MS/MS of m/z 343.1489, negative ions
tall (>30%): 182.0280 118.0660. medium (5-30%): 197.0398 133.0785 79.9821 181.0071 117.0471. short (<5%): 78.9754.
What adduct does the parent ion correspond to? [M-H]-. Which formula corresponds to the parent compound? C19H24N2O2S. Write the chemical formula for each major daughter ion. 182.0280 C8H8NO2S-, 118.0660 C8H8N-, 79.9821 H2NO2S-. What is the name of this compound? 3-(1-{[(2-cyclopropylphenyl)methyl](methyl)amino}ethyl)benzene-1-sulfonamide. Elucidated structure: CC(c1cccc(S(N)(=O)=O)c1)N(C)Cc1ccccc1C1CC1. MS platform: Bruker timsTOF Pro 2. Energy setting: 60 eV. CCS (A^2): 184.9.
